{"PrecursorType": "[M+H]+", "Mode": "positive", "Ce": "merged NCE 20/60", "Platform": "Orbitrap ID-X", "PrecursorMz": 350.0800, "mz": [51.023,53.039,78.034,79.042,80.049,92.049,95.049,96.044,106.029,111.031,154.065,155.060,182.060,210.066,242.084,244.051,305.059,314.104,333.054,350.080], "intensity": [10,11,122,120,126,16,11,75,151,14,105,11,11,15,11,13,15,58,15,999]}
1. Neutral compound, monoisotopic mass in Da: 349.0730
2. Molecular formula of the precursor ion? C18H13ClN5O+
3. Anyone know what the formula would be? C18H12ClN5O
4. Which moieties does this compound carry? amide; benzene ring; pyridine; aryl chloride
5. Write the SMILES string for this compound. O=C(Nc1cc2nn(-c3ccccc3)nc2cc1Cl)c1cccnc1
